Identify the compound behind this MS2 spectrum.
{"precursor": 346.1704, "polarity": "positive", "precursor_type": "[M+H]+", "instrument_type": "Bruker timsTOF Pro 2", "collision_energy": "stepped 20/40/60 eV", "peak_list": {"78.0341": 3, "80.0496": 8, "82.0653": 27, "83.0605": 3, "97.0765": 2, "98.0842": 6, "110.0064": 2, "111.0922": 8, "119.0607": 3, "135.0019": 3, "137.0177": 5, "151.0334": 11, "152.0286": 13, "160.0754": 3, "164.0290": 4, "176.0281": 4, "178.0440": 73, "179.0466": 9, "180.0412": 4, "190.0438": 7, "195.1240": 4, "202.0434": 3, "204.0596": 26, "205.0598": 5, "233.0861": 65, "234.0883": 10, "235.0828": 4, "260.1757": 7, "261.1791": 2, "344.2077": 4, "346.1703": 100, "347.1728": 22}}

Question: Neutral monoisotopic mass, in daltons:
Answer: 345.1623
Question: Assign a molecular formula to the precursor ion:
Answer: C17H24N5OS+
Question: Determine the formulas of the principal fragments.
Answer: 233.0861 C11H13N4S+; 204.0596 C10H10N3S+; 190.0438 C9H8N3S+; 178.0440 C8H8N3S+; 152.0286 C6H6N3S+; 111.0922 C6H11N2+; 82.0653 C5H8N+; 80.0496 C5H6N+
Question: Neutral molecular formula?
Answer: C17H23N5OS
Question: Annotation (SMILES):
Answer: C1CCC1CNC(=O)CN1CCN(c2nc3cccnc3s2)CC1
